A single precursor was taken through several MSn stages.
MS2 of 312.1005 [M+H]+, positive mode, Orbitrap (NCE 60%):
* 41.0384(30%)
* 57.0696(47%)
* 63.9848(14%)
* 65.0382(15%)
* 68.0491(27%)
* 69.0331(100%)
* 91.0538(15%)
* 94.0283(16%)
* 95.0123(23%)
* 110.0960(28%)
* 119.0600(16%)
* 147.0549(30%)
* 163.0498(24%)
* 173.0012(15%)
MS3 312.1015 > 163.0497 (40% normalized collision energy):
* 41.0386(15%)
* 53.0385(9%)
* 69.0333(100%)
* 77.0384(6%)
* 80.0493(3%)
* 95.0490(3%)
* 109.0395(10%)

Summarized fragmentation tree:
C13H18N3O4S+ -(C5H11NO2S)-> C8H7N2O2+
What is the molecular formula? C13H17N3O4S
SMILES: CC(C)CNS(=O)(=O)c1ccc(-c2nnc(C3CC3)o2)o1
Which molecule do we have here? 5-(5-CYCLOPROPYL-1,3,4-OXADIAZOL-2-YL)-N-(2-METHYLPROPYL)FURAN-2-SULFONAMIDE
